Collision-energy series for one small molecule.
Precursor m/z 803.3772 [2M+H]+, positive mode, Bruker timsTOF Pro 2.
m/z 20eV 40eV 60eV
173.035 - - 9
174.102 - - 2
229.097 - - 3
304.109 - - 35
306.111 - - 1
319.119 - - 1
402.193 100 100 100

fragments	402.193 C23H24N5O2+, 304.109 C18H14N3O2+
formula	C23H23N5O2
smiles	CC(C)(C)c1noc(-c2ccccc2C(=O)Nc2cccc(-c3nccn3C)c2)n1
